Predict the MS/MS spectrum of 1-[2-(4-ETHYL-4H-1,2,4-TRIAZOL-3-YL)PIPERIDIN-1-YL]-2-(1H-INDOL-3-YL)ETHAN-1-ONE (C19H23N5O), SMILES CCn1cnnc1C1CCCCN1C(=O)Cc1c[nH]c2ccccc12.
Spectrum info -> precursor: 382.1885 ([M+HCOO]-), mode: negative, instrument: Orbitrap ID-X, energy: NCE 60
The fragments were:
[44.9979,15%]  [68.0252,2%](C2H2N3-)
[69.0456,41%]  [130.0666,4%](C9H8N-)
[146.0614,8%]  [151.0992,100%](C7H11N4-)
[156.0458,3%](C10H6NO-)  [157.0538,3%](C10H7NO-)
[336.1850,9%](C19H22N5O-)
